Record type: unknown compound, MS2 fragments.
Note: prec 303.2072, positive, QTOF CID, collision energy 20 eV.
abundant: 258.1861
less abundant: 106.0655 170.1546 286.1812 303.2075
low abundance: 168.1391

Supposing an [M+H]+ ion, M works out to 303.2072 - 1.0073 = 302.1999 Da.
Within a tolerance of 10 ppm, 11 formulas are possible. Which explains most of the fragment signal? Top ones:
C11H26N8S -0.6 ppm, 11%
C18H26N2O2 +1.6 ppm, 100%
C15H27FN2O3 -2.1 ppm, 9%
C8H24F2N8O2 +3.0 ppm, 86%
C11H23FN8O +6.7 ppm, 14%
The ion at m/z 168.1391 discriminates the candidates: C18H26N2O2 gives C10H18NO+, while C8H24F2N8O2 offers no subformula.
Top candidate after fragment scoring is C18H26N2O2 at +1.6 ppm with RDBE 7.
Fragment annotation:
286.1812 C18H24NO2+, loss of ammonia (H3N)
258.1861 C17H24NO+, loss of formamide (or NH3 + CO) (CH3NO)
170.1546 C10H20NO+, loss of C8H7NO
168.1391 C10H18NO+, loss of C8H9NO
106.0655 C7H8N+, loss of C11H19NO2
Bond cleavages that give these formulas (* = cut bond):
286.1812 *C(C(=O)N1CCC(C2CCOCC2)CC1)c1ccccc1
170.1546 *N1CCC(C2CCOCC2)CC1
168.1391 *N1CCC(C2CCOCC2)CC1
106.0655 *C(N)c1ccccc1
These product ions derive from NC(C(=O)N1CCC(C2CCOCC2)CC1)c1ccccc1, molecular formula C18H26N2O2.
